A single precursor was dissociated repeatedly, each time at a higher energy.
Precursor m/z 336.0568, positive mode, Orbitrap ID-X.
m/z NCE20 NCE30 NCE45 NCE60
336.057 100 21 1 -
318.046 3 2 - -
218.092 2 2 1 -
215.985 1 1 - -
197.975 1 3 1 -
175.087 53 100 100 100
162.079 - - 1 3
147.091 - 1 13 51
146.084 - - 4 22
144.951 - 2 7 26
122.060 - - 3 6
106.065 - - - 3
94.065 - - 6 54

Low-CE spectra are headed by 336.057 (C15H15ClN3O2S+); high-CE spectra are headed by 175.087 (C10H11N2O+).
{"adduct": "[M+H]+", "fragments": "175.087 C10H11N2O+; 147.091 C9H11N2+; 146.084 C9H10N2+; 144.951 C5H2ClOS+; 94.065 C6H8N+", "formula": "C15H14ClN3O2S", "smiles": "Cn1cc(-c2ccco2)nc1CCNC(=O)c1ccc(Cl)s1"}
